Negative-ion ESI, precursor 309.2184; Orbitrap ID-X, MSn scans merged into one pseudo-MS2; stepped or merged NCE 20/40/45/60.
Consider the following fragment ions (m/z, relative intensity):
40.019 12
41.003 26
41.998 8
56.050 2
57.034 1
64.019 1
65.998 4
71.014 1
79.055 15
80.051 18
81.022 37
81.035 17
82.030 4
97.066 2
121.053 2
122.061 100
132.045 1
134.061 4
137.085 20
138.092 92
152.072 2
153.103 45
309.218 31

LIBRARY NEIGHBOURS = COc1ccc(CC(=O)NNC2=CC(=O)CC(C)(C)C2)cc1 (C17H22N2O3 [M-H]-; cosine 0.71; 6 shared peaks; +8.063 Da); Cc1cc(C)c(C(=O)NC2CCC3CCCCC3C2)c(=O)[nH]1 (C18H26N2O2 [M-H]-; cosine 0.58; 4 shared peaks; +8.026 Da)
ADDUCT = [M-H]-
FORMULA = C17H30N2O3
RDBE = 4
SMILES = CCCCCC(O)CCC(=O)NNC1=CC(=O)CC(C)(C)C1
